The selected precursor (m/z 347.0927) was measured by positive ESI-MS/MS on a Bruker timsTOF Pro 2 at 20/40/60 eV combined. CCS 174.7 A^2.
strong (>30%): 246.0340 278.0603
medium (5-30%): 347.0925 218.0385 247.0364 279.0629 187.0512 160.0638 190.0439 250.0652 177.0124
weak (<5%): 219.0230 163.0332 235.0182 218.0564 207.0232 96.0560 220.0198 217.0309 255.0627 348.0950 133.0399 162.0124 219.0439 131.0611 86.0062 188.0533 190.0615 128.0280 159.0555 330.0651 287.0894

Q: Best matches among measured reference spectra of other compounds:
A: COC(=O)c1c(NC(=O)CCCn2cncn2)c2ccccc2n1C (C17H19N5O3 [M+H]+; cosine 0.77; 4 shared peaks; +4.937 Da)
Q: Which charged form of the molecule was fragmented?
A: [M+H]+
Q: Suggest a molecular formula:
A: C14H14N6O3S
Q: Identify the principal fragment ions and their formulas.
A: 278.0603 C12H12N3O3S+; 246.0340 C11H8N3O2S+; 218.0385 C10H8N3OS+
Q: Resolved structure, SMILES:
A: COC(=O)c1cc(C)nc2nc(SCCn3cncn3)[nH]c(=O)c12
Q: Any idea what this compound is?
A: methyl 7-methyl-4-oxo-2-{[2-(1H-1,2,4-triazol-1-yl)ethyl]sulfanyl}-3H,4H-pyrido[2,3-d]pyrimidine-5-carboxylate
